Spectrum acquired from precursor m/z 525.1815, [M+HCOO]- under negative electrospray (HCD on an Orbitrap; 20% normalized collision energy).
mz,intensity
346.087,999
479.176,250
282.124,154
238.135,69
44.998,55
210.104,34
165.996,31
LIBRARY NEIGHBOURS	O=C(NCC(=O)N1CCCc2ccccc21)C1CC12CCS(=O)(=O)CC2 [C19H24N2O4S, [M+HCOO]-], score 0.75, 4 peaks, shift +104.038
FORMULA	C25H28N4O4S
FRAGMENTS	479.176 C25H27N4O4S-; 346.087 C16H16N3O4S-; 238.135 C15H16N3-
RDBE	14
GROUPS	amide, nitrile, sulfonamide, benzene ring, piperidine
NAME	1-(4-CYANOBENZENESULFONYL)-N-[1-OXO-1-(1,2,3,4-TETRAHYDROQUINOLIN-1-YL)PROPAN-2-YL]PIPERIDINE-4-CARBOXAMIDE
SMILES	CC(NC(=O)C1CCN(S(=O)(=O)c2ccc(C#N)cc2)CC1)C(=O)N1CCCc2ccccc21
